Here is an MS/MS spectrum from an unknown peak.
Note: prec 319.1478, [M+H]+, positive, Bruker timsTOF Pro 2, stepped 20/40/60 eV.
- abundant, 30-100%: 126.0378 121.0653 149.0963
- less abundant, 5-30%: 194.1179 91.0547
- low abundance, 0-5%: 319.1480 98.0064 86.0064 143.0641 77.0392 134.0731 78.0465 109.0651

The [M+H]+ assignment implies a neutral mass of 319.1478 - 1.0073 = 318.1405 Da.
Exam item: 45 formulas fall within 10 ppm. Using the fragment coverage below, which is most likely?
C17H22N2O2S +1.0 ppm, 99%
C10H22N8S2 -1.1 ppm, 54%
C14H23FN2O3S -2.6 ppm, 99%
C12H23ClN6S +3.7 ppm, 78%
C10H19FN8OS +5.9 ppm, 95%
Tie-break: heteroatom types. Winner C17H22N2O2S (+1.0 ppm, RDBE 8); runner-up C14H23FN2O3S needs more element kinds.
What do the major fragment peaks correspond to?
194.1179 C11H16NO2+, loss of C6H7NS
149.0963 C10H13O+, loss of C7H10N2OS
126.0378 C6H8NS+, loss of C11H15NO2
121.0653 C8H9O+, loss of C9H14N2OS
91.0547 C7H7+, loss of C10H16N2O2S; benzyl/tropylium
Rough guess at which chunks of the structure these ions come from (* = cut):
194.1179 *NC(=O)C(CC)c1ccc(OC)cc1
149.0963 *C(CC)c1ccc(OC)cc1
126.0378 *C(C)(C)c1nccs1
121.0653 *C(*)c1ccc(OC)cc1
Formula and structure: C17H22N2O2S; CCC(C(=O)NC(C)(C)c1nccs1)c1ccc(OC)cc1
